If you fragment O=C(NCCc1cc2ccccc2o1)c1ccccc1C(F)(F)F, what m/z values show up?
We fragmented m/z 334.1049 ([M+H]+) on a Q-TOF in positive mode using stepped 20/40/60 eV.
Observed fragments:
91.055; 21,
115.055; 45,
117.071; 90,
127.055; 13,
130.030; 41,
145.027; 15,
145.066; 100,
150.036; 14,
170.042; 48,
173.021; 20,
190.048; 49
